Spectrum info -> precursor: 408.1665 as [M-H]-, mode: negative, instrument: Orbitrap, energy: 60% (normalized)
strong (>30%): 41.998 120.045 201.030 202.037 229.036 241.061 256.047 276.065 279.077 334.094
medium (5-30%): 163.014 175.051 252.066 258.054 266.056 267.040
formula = C21H23N5O4
groups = amide, aniline nitrogen, benzene ring
smiles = CCOc1cc(NC(=O)c2ccccc2)c(OCC)cc1Nc1nc(=O)[nH]nc1C
